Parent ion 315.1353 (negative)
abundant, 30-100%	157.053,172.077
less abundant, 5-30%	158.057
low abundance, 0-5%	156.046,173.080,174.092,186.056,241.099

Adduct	[M-H]-
Formula	C17H20N2O4
Fragments	241.099 C14H13N2O2-; 172.077 C11H10NO-; 157.053 C10H7NO-
Rdbe	9
Groups	carboxylic acid; amide; methoxy; benzene ring; pyridine
Smiles	COc1ccc2cc(C(=O)NC(C(=O)O)C(C)C)c(C)nc2c1
Instrument	Bruker timsTOF Pro 2
Collision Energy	40 eV
Ccs	184.2
